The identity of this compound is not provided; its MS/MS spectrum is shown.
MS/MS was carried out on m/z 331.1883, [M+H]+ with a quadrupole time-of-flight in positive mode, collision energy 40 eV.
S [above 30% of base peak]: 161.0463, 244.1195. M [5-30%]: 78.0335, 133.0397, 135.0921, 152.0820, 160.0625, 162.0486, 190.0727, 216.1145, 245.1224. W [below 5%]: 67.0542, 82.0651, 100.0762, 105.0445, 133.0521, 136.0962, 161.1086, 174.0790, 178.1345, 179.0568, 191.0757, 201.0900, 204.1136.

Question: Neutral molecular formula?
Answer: C16H22N6O2
Question: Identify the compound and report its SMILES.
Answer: n1nn(C)c2nccc(C(=O)N3CCCC3CN3CCOCC3)c12
